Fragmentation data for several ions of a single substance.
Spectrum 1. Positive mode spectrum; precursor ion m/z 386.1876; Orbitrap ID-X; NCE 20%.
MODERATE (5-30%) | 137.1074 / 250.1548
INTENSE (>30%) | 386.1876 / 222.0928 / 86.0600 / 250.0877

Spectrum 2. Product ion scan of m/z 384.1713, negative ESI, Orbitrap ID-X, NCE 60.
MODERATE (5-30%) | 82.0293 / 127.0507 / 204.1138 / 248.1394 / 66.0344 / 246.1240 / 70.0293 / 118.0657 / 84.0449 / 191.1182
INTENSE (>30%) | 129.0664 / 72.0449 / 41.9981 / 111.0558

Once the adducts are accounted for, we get 385.1803 from 386.1876 as [M+H]+; 385.1786 from 384.1713 as [M-H]-.
Formula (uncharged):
C21H24FN3O3
Annotate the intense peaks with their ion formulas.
from the [M+H]+ precursor, 250.1548 C13H20N3O2+; 250.0877 C13H13FNO3+; 222.0928 C12H13FNO2+; 137.1074 C8H13N2+; 86.0600 C4H8NO+
Elucidated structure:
C(NC(=O)C1CC(O)CN1C(=O)Cc1ccccc1F)c1ccncc1CC
